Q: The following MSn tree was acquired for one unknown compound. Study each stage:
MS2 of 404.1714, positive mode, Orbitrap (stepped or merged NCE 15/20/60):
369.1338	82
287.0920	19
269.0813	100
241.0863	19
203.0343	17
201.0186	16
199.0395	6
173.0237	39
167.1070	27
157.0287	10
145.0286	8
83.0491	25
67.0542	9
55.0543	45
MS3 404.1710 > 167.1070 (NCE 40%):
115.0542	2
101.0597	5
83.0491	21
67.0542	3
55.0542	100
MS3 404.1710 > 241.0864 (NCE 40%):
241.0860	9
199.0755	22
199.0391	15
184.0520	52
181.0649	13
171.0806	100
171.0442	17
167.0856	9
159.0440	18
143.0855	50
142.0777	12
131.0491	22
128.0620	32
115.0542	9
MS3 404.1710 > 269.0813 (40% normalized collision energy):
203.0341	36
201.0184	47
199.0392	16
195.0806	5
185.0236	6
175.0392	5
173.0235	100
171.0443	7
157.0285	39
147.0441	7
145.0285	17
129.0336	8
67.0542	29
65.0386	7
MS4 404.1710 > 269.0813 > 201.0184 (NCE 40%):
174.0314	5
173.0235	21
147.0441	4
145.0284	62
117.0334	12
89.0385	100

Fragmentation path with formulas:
C21H26NO7+ -(C11H11NO5)-> C10H15O2+
C21H26NO7+ -(C6H13NO4)-> C15H13O3+
C21H26NO7+ -(C5H13NO3)-> C16H13O4+ -(C5H8)-> C11H5O4+
{"adduct": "[M+NH4]+", "formula": "C21H22O7", "class": "Furanocoumarins", "smiles": "CC=C(C)C(=O)OC(C)(C)C(O)COc1c2occc2cc2ccc(=O)oc12", "name": "[3-hydroxy-2-methyl-4-(7-oxofuro[3,2-g]chromen-9-yl)oxybutan-2-yl] (Z)-2-methylbut-2-enoate"}
